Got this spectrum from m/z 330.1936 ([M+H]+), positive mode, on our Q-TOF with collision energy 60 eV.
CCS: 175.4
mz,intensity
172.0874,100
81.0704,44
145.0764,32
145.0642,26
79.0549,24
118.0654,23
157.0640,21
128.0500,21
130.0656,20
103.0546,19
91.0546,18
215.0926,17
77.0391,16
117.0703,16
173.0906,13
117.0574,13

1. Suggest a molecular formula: C17H23N5O2
2. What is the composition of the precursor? C17H24N5O2+
3. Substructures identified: alcohol, urea, benzene ring
4. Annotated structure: CC(NC(=O)NC1(CO)CCCC1)c1cccc(-n2cncn2)c1
